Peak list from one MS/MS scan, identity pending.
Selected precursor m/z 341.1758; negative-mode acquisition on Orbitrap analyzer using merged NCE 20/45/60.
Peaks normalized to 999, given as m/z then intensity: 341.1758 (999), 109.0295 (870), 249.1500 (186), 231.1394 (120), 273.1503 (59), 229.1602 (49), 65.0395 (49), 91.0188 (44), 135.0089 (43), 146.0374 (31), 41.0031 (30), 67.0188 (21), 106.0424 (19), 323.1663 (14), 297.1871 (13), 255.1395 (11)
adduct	[M-H]-
formula	C21H26O4
smiles	O=C(CCCCCCCCc1ccc(O)cc1)c1c(O)cccc1O
name	Malabaricone B
